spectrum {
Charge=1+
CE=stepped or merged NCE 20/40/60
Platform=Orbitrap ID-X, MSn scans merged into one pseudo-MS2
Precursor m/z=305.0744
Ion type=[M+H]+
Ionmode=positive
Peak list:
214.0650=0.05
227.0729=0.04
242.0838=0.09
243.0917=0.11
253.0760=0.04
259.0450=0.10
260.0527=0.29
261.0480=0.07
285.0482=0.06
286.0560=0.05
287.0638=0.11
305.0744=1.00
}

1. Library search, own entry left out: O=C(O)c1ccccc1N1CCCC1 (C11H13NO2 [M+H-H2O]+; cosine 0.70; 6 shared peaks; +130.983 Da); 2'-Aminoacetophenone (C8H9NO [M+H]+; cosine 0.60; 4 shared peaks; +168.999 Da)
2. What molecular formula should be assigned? C18H12N2OS
3. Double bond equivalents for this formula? 14
4. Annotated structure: c1csc(-c2c3c([nH]c(=O)c2C#N)-c2ccccc2CC3)c1
